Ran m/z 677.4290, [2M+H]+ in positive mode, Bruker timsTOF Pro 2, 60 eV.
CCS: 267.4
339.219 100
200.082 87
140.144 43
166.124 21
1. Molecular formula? C20H26N4O
2. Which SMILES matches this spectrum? Cn1cc(NC(=O)N2CCC3(CCCCC3)C2)c(-c2ccccc2)n1
